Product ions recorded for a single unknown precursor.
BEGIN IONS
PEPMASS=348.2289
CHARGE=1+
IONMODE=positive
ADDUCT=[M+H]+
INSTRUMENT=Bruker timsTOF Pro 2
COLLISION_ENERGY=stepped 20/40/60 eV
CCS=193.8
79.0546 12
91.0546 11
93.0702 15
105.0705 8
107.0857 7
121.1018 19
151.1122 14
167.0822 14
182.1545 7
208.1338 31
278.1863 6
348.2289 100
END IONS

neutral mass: 347.2209
precursor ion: C19H30N3O3+
formula: C19H29N3O3
rdbe: 7
groups: urea, pyrrolidine
smiles: CCCc1ncc(CNC(=O)N2CC3(CCOCC3)C3CCCC32)o1
